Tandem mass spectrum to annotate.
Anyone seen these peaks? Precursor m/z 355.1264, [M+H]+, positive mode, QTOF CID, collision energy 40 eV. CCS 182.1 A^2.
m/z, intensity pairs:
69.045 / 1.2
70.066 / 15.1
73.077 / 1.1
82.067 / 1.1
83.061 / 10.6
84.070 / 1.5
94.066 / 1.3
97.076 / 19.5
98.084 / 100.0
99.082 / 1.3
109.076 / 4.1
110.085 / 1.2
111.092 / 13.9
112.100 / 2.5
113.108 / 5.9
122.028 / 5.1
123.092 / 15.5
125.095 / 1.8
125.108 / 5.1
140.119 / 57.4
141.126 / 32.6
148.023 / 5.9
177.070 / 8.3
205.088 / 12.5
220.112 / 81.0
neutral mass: 354.1184
precursor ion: C15H23N4O2S2+
fragments: 220.112 C8H18N3O2S+, 140.119 C7H14N3+, 98.084 C5H10N2+
formula: C15H22N4O2S2
rdbe: 7
groups: tertiary amine, sulfonamide, benzene ring, piperazine, thiazole
smiles: CS(=O)(=O)NCCN1CCN(Cc2nc3ccccc3s2)CC1
name: N-(2-{4-[(1,3-benzothiazol-2-yl)methyl]piperazin-1-yl}ethyl)methanesulfonamide
